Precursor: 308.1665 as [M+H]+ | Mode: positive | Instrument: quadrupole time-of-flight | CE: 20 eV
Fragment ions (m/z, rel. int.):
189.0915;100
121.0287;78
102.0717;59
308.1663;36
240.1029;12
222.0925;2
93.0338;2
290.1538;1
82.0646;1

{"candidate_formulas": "C17H22FNO3 (+2.8 ppm), C12H23ClFN5O (+5.6 ppm), C20H21NO2 (+6.5 ppm); 21 CHNOPSFCl formulas within 10 ppm", "formula": "C17H22FNO3", "precursor_ion": "C17H23FNO3+", "fragments": "189.0915 C12H13O2+, 121.0287 C7H5O2+, 102.0717 C5H9FN+", "rdbe": "7", "smiles": "C(O)C1CC(F)CN1C(=O)c1cccc(OCC=C(C)C)c1"}
